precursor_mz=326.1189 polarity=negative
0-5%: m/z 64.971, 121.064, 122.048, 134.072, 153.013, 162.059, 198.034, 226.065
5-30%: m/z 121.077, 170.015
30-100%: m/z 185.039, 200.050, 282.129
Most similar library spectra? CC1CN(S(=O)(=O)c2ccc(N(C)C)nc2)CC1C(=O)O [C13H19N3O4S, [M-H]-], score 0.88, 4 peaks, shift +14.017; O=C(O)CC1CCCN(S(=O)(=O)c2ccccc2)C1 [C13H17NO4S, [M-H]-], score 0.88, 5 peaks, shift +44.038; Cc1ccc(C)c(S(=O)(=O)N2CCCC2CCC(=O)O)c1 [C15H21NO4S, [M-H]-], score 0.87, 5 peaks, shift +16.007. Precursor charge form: [M-H]-. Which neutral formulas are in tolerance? C22H17NO2 (+0.8 ppm), C14H21N3O4S (+2.7 ppm), C12H23FNO6P (+4.5 ppm); 50 CHNOPSFCl formulas within 10 ppm. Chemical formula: C14H21N3O4S. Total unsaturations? 6. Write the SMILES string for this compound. CN(C)c1ccc(S(=O)(=O)N2CCCCC2CC(=O)O)cn1. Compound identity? 2-(1-{[6-(dimethylamino)pyridin-3-yl]sulfonyl}piperidin-2-yl)acetic acid. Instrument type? Bruker timsTOF Pro 2. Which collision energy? 40 eV. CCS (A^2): 176.3.
